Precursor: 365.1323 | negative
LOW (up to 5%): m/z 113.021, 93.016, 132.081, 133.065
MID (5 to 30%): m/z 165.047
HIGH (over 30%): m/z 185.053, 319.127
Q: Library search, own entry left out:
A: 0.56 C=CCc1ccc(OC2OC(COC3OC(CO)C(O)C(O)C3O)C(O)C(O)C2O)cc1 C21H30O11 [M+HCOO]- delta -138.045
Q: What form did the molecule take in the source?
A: [M+HCOO]-
Q: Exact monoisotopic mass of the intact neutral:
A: 320.1336
Q: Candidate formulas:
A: C17H18F2N2O2 (+1.4 ppm), C9H22F2N4O4S (+3.5 ppm), C16H20N2O5 (-9.8 ppm); 47 CHNOPSFCl formulas within 10 ppm
Q: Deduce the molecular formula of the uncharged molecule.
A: C17H18F2N2O2
Q: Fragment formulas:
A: 319.127 C17H17F2N2O2-, 185.053 C8H7F2N2O-, 165.047 C8H6FN2O-
Q: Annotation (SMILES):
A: O=C(NCc1cc(F)ccc1F)NC(CO)Cc1ccccc1
Q: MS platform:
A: Bruker timsTOF Pro 2
Q: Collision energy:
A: stepped 20/40/60 eV
Q: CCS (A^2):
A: 187.0
